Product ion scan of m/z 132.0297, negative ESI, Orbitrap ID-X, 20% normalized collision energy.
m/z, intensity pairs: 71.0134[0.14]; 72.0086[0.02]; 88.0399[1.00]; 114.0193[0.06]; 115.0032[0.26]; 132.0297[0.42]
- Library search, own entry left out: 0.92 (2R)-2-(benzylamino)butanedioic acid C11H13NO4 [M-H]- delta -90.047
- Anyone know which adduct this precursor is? [M-H]-
- Determine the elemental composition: C4H7NO4
- Label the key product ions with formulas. 115.0032 C4H3O4-; 114.0193 C4H4NO3-; 88.0399 C3H6NO2-; 71.0134 C3H3O2-
- So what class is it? Amino acids, peptides, and analogues
- Natural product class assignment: Amino acids and Peptides > Small peptides > Aminoacids
- Annotation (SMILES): OC(=O)C(N)CC(=O)O
- Name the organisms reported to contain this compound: Caenorhabditis elegans, Homo sapiens, among others
